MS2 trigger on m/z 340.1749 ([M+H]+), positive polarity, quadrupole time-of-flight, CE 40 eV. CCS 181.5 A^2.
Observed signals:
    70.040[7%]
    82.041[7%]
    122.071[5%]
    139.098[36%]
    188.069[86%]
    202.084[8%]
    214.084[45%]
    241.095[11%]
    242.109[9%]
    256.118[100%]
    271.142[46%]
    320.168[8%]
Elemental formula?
C16H20F3N5
Assigned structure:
CC1CN(c2ccc(C(F)(F)F)cc2)CC(C)N1Cc1nc[nH]n1
